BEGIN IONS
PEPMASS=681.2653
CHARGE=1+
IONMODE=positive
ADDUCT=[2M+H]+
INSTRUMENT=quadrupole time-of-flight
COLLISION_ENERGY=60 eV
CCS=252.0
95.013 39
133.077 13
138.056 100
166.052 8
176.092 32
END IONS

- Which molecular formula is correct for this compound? C16H16N6O3
- Assigned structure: CC(NC(=O)c1ccco1)C(=O)Nc1cccc(-c2nnnn2C)c1
